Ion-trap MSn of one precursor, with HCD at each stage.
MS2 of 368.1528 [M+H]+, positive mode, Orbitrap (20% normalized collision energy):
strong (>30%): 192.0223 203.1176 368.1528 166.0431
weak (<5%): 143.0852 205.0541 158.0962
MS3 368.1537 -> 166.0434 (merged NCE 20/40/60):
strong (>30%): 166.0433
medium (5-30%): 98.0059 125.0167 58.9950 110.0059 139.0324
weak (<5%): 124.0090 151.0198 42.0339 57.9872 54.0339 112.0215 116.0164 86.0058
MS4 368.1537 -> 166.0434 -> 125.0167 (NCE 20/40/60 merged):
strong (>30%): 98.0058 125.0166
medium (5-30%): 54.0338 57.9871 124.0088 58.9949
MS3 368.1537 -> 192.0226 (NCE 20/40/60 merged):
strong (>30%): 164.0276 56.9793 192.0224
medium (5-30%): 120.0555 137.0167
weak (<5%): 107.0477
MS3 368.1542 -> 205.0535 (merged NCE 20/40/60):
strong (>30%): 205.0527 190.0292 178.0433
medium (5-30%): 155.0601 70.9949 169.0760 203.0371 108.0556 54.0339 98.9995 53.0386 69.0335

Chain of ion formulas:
C19H22N5OS+ -(C12H14N2O)-> C7H8N3S+ -(C2H3N)-> C5H5N2S+
C19H22N5OS+ -(C11H16N2)-> C8H6N3OS+
C19H22N5OS+ -(C10H13NO)-> C9H9N4S+
Q: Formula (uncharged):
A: C19H21N5OS
Q: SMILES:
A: C1C(c2ccccc2)C(CN)CN1C(=O)c1cnc(-c2cnn(C)c2)s1
